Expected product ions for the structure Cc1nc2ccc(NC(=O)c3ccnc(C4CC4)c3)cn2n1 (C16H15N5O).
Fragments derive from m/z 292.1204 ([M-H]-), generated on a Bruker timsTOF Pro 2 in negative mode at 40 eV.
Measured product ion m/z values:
77.0136, int 4
116.0502, int 2 "C8H6N-"
118.0654, int 56 "C8H8N-"
122.0352, int 15
130.0162, int 5
158.0230, int 3 "C7H2N4O-"
159.0309, int 6 "C7H3N4O-"
173.0467, int 100 "C8H5N4O-"
249.1137, int 5
292.1205, int 13 "C16H14N5O-"
Collision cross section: 175.8
